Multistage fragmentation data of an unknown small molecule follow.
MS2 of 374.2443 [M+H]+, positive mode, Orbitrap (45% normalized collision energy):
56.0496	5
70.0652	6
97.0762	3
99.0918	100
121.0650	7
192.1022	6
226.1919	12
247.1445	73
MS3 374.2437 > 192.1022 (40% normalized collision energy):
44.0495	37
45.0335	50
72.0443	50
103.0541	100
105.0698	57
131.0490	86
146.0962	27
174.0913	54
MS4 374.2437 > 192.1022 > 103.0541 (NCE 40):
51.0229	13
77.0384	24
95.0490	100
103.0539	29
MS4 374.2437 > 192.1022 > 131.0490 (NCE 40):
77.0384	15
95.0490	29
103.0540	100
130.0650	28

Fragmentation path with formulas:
C21H32N3O3+ -(C10H18N2O)-> C11H14NO2+ -(C3H7NO2)-> C8H7+
C21H32N3O3+ -(C10H18N2O)-> C11H14NO2+ -(C2H7NO)-> C9H7O+
1. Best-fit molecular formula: C21H31N3O3
2. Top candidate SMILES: O=C(CN1CCN(C(=O)C(O)Cc2ccccc2)CC1)N1CCCCCC1
